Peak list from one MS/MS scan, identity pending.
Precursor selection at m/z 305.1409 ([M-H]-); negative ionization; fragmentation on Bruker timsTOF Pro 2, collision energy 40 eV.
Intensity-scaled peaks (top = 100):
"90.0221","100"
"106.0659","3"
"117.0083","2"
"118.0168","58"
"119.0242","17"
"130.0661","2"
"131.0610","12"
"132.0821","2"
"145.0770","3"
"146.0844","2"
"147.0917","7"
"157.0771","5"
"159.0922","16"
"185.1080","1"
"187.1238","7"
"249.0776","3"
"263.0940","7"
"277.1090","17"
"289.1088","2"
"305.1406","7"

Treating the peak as [M-H]- leaves a neutral of 305.1409 + 1.0073 = 306.1482 Da.
Against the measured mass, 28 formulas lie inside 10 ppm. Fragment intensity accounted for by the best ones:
C18H18N4O +0.4 ppm, 100%
C16H23N2O2P -5.0 ppm, 100%
C17H23ClN2O -5.6 ppm, 100%
Rather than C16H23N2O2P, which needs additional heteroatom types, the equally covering C18H18N4O is selected (+0.4 ppm, RDBE 12).
The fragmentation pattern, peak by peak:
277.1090 C16H13N4O-, loss of ethylene (C2H4)
187.1238 C12H15N2-, loss of C6H2N2O
159.0922 C10H11N2-, loss of C8H6N2O
147.0917 C9H11N2-, loss of C9H6N2O
119.0242 C6H3N2O-, loss of C12H14N2
118.0168 C6H2N2O-, loss of C12H15N2
90.0221 C5H2N2-, loss of C13H15N2O
Conclusion: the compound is Cc1cccc2c1N(C1CC1)CCN2C(=O)c1c[nH]c(C#N)c1, formula C18H18N4O.
